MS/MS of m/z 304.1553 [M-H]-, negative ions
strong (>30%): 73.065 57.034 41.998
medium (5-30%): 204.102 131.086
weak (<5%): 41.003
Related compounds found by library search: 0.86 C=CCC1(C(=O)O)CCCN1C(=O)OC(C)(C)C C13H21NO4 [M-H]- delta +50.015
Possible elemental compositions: C15H25F2NOS (+0.3 ppm), C17H23NO4 (-0.4 ppm), C10H20FN7O3 (+4.6 ppm); 11 CHNOPSFCl formulas within 5 ppm
Neutral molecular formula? C17H23NO4
Fragmentation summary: 57.034 C3H5O-, 41.998 CNO-, 41.003 C2HO-
Resolved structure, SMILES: Cc1ccc(C2CN(C(=O)OC(C)(C)C)CC2C(=O)O)cc1
Instrument: Orbitrap ID-X
Energy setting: NCE 60
